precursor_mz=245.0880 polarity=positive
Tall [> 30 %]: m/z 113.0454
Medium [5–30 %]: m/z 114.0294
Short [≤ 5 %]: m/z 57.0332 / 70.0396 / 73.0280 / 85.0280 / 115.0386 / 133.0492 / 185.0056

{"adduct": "[M+H]+", "formula": "C8H12N4O5", "rdbe": "5", "class": "Triazole ribonucleosides and ribonucleotides", "groups": "amide, alcohol", "smiles": "NC(=O)c1ncn(C2OC(CO)C(O)C2O)n1", "name": "ribavirin", "instrument": "Orbitrap ID-X", "collision_energy": "NCE 20"}
